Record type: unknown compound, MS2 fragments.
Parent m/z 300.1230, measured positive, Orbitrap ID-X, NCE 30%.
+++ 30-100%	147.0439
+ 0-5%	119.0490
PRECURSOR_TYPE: [M+H]+. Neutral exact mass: 299.1158. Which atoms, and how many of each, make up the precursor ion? C17H18NO4+. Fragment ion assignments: 147.0439 C9H7O2+. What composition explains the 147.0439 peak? C9H7O2+. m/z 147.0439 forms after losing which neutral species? C8H11NO2. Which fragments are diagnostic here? 147.0439 = coumaroyl acylium. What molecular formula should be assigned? C17H17NO4. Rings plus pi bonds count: 10. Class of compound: Hydroxycinnamic acids and derivatives. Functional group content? amide, phenol, alcohol, benzene ring. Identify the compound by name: N-trans-p-Coumaroyloctopamine. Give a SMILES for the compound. c1cc(O)ccc1C(O)CNC(=O)C=Cc1ccc(O)cc1.
